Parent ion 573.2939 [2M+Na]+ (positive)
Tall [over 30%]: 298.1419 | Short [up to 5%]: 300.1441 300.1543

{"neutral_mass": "275.1521", "formula": "C16H21NO3", "rdbe": "7", "instrument": "Bruker timsTOF Pro 2", "collision_energy": "40 eV", "ccs": "243.3"}
